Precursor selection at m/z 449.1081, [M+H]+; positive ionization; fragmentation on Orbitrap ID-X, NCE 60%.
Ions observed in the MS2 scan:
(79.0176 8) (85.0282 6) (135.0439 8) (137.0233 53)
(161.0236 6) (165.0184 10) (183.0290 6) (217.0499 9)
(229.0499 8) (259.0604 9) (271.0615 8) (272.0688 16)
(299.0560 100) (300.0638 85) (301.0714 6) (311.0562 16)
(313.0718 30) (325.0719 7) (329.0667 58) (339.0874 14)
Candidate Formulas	C21H20O11 (+0.6 ppm), C13H25Cl2F3N2O7 (+3.9 ppm), C15H29O9PS2 (+3.9 ppm), C20H16ClF3N6O (-4.0 ppm); 176 CHNOPSFCl formulas within 5 ppm
Formula	C21H20O11
Fragments	329.0667 C17H13O7+, 300.0638 C16H12O6+, 299.0560 C16H11O6+
Rdbe	12
Class	Flavonoid glycosides
Np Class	Shikimates and Phenylpropanoids / Flavonoids / Flavones
Smiles	O=c1cc(-c2ccc(O)c(O)c2)oc2c(C3OC(CO)C(O)C(O)C3O)c(O)cc(O)c12
Name	Orientin
Reported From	Passiflora incarnata, Vitex polygama, Trollius chinensis and 90 more
